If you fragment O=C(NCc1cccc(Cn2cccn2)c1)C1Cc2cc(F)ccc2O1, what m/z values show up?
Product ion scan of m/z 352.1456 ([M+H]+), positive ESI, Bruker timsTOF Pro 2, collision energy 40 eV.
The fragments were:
Intense (30-100%) | 105.0704 [C8H9+]; 120.0814; 239.0871 [C16H12FO+]
Moderate (5-30%) | 91.0547 [C7H7+]; 109.0453 [C7H6F+]; 137.0401 [C8H6FO+]; 149.0400 [C9H6FO+]; 171.0922 [C11H11N2+]; 196.0685; 211.0922; 219.0807; 227.0868
